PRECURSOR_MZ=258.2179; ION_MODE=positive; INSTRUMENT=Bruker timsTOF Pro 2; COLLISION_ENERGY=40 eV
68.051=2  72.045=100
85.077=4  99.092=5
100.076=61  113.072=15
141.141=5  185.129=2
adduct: [M+H]+
formula: C13H27N3O2
smiles: CCC(CO)N1CCN(C(=O)N(CC)CC)CC1
